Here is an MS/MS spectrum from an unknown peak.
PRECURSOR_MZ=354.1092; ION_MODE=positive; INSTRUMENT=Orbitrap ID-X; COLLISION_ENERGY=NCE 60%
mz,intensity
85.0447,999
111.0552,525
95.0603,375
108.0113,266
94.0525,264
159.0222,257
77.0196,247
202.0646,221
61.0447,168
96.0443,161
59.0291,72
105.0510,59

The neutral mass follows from [M+H]+ as 354.1092 - 1.0073 = 353.1019 Da.
Formula: C13H18F3N3O3S, -0.5 ppm, RDBE 5 (one of 43 candidates at 5 ppm).
Fragment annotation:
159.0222 C5H7N2O2S+, loss of C8H12F3NO
108.0113 C2H6NO2S+, loss of C11H13F3N2O
95.0603 C5H7N2+, loss of C8H12F3NO3S
94.0525 C5H6N2+, loss of C8H13F3NO3S
85.0447 C5H6F+, loss of C8H13F2N3O3S
Assign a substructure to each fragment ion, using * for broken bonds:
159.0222 *Nc1ccc(S(*)(=O)=O)cn1
108.0113 *S(=O)(=O)N(C)C
95.0603 *Nc1ccc(*)cn1
94.0525 *Nc1ccc(*)cn1
Pretty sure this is CCC(CC(F)(F)F)C(=O)Nc1ccc(S(=O)(=O)N(C)C)cn1 - formula checks out as C13H18F3N3O3S.
